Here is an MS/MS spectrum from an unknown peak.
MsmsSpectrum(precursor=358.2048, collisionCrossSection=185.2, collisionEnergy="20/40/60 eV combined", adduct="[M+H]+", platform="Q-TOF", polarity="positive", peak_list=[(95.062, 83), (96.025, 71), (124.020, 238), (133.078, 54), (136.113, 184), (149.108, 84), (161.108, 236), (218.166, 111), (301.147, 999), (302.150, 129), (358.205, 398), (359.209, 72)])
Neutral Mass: 357.1965
Precursor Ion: C19H25FN5O+
Fragments: 301.147 C16H18FN4O+; 124.020 C6H3FNO+; 96.025 C5H3FN+
Formula: C19H24FN5O
Rdbe: 10
Groups: amide; tertiary amine; pyridine; piperidine; pyrazole; aryl fluoride
Smiles: Cn1nccc1C1C(CNC(=O)c2ccncc2F)CCCN1C1CC1
